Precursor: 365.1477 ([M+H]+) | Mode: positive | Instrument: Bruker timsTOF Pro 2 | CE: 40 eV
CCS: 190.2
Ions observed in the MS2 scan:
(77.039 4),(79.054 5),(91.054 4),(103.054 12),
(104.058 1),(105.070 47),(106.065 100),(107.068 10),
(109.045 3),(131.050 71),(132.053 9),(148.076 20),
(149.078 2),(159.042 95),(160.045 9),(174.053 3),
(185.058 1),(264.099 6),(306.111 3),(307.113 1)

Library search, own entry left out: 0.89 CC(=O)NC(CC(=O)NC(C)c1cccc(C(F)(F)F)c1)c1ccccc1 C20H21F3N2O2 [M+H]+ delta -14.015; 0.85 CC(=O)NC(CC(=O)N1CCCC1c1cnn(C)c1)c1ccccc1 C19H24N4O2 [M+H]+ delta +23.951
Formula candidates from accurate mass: C19H19F3N2O2 (+1.5 ppm), C13H21F5N2O4 (-4.7 ppm), C15H25ClF4O3 (-6.6 ppm), C18H27Cl2FO2 (+8.8 ppm); 97 CHNOPSFCl formulas within 10 ppm
Molecular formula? C19H19F3N2O2
For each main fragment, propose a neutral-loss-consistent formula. 159.042 C8H6F3+; 148.076 C9H10NO+; 131.050 C9H7O+; 106.065 C7H8N+; 105.070 C8H9+; 103.054 C8H7+; 79.054 C6H7+; 77.039 C6H5+
Characteristic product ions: 91.054 = benzyl/tropylium; 77.039 = phenyl
Give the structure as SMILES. c1cccc(C(CC(=O)NCc2ccc(C(F)(F)F)cc2)NC(C)=O)c1
